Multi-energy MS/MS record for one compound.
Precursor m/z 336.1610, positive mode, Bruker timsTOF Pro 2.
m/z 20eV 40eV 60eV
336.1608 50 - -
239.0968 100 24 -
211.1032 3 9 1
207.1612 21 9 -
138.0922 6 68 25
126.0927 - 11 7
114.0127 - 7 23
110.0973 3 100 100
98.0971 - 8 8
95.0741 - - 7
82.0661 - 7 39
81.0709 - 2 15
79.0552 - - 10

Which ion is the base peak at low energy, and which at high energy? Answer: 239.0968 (C10H15N4OS+) and 110.0973 (C7H12N+), respectively.
Q: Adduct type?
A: [M+H]+
Q: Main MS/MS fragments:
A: 239.0968 C10H15N4OS+; 207.1612 C11H19N4+; 138.0922 C8H12NO+; 126.0927 C7H12NO+; 114.0127 C3H4N3S+; 110.0973 C7H12N+; 82.0661 C5H8N+; 81.0709 C6H9+
Q: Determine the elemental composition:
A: C14H21N7OS
Q: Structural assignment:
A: Cc1nc(C)n(CC2CCCCN2CC(=O)Nc2nncs2)n1
